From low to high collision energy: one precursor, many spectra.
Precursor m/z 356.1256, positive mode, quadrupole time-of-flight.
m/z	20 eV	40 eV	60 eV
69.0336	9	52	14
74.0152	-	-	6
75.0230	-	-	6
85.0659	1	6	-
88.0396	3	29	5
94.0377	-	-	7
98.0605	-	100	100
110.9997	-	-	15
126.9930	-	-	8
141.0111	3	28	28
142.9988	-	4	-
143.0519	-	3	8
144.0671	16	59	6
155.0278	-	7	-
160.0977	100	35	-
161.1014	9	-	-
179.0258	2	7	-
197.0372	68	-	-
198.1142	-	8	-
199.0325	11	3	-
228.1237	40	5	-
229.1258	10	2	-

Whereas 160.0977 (C7H14NO3+) is the most intense fragment under gentle conditions, 98.0605 (C5H8NO+) prevails under harsh ones.
By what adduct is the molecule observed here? [M+H]+
Write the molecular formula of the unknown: C17H22ClNO5
Inferred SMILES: O=C(O)CN(C(=O)CCCOc1ccccc1Cl)C1CCOCC1
Known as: 2-[4-(2-chlorophenoxy)-N-(oxan-4-yl)butanamido]acetic acid
